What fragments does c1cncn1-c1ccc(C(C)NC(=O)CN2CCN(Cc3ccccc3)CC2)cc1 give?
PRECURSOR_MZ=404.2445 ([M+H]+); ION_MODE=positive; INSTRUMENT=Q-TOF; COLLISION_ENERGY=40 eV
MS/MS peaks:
s (> 30 %):
171.0926 / 189.1393
m (5–30 %):
91.0546 / 97.0760 / 144.0808 / 146.0967
w (≤ 5 %):
70.0654 / 98.0824
Ion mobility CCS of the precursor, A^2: 201.2
